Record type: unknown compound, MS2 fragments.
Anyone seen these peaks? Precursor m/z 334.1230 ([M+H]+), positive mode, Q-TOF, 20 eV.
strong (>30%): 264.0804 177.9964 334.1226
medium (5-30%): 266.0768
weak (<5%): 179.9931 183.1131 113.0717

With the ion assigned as [M+H]+, the free molecule has mass 334.1230 - 1.0073 = 333.1157.
68 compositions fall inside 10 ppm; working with C16H19N3O3S (+3.0 ppm; RDBE 9).
Main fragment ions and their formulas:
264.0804 C12H14N3O2S+, loss of C4H6O
183.1131 C9H15N2O2+, loss of C7H5NOS
177.9964 C8H4NO2S+, loss of C8H16N2O
Cleaved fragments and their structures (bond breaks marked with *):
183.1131 *C(=O)N1CCN(C(=O)C(C)C)CC1
177.9964 *C(=O)c1cnc(-c2ccco2)s1
The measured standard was 1-{4-[2-(furan-2-yl)-1,3-thiazole-5-carbonyl]piperazin-1-yl}-2-methylpropan-1-one (C16H19N3O3S), SMILES c1(-c2ncc(C(=O)N3CCN(C(=O)C(C)C)CC3)s2)ccco1.
